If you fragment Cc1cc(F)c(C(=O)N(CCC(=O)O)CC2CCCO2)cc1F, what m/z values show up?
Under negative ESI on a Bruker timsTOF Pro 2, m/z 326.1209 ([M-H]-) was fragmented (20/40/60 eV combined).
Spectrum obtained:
MZ & Abund (%) \\
107.0287 & 95 \\
127.0363 & 100 \\
254.0997 & 78 \\
326.1237 & 17 \\
